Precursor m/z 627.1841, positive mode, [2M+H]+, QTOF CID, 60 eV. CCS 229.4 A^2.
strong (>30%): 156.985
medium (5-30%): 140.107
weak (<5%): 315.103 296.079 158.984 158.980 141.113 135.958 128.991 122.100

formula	C15H17ClFNO3
fragments	156.985 C7H3ClFO+; 141.113 C8H15NO+; 140.107 C8H14NO+
groups	carboxylic acid, amide, benzene ring, piperidine, aryl fluoride, aryl chloride
smiles	c1c(Cl)ccc(C(=O)N2CCCCC2CCC(=O)O)c1F
